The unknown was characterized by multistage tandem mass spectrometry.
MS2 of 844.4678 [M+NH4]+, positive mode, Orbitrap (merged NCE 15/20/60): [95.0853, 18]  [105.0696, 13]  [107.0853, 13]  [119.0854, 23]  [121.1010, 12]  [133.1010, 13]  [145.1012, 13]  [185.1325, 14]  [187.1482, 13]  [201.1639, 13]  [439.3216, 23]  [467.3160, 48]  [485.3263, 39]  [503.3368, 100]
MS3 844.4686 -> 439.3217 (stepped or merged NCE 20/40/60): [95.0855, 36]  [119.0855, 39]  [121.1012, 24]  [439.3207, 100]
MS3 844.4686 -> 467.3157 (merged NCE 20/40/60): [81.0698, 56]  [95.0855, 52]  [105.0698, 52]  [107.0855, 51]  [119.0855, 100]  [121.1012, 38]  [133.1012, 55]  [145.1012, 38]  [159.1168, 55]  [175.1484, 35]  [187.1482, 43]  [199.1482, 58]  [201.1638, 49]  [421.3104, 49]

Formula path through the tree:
C42H70NO16+ -(C13H27NO13)-> C29H43O3+
C42H70NO16+ -(C12H27NO12)-> C30H43O4+
formula: C42H66O16
smiles: CC1(C)CCC2(C(=O)OC3OC(COC4OC(CO)C(O)C(O)C4O)C(O)C(O)C3O)CCC3(C)C(=CCC4C5(C)CCC(O)C(C)(C(=O)O)C5CCC43C)C2C1O
